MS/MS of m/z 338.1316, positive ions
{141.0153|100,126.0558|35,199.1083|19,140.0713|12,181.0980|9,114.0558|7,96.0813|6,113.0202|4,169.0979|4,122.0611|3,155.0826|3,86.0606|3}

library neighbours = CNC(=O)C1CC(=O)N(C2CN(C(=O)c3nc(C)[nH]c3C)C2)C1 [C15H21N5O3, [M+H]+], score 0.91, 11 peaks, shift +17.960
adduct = [M+H]+
candidate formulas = C11H23N5O3S2 (+0.3 ppm), C16H17F2N3O3 (+1.6 ppm), C12H16FN9S (+2.9 ppm), C9H20FN9S2 (-7.1 ppm); 60 CHNOPSFCl formulas within 10 ppm
formula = C16H17F2N3O3
precursor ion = C16H18F2N3O3+
fragments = 141.0153 C7H3F2O+, 114.0558 C5H8NO2+, 113.0202 C6H3F2+, 96.0813 C6H10N+
groups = amide; lactam; benzene ring; aryl fluoride
smiles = CNC(=O)C1CC(=O)N(C2CN(C(=O)c3ccc(F)cc3F)C2)C1
name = 1-[1-(2,4-difluorobenzoyl)azetidin-3-yl]-N-methyl-5-oxopyrrolidine-3-carboxamide
instrument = Bruker timsTOF Pro 2
collision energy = 40 eV
ccs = 170.0
